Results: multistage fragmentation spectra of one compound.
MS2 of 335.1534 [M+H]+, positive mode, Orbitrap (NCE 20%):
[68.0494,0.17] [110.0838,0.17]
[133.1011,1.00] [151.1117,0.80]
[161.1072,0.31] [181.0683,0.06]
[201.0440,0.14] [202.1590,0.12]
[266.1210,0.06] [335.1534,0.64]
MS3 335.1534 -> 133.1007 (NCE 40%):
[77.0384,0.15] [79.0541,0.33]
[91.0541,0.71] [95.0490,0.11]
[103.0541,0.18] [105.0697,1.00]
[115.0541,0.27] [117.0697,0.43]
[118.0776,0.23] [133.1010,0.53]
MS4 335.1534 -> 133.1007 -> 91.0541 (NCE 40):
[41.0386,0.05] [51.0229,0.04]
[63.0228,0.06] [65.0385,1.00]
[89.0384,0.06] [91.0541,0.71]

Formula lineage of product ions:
C16H23N4O2S+ -(C6H10N4O2S)-> C10H13+ -(C3H6)-> C7H7+
1. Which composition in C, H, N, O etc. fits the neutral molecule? C16H22N4O2S
2. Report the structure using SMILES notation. Cc1cc(C)c(C)c(S(=O)(=O)N2CCC(n3ccnn3)C2)c1C
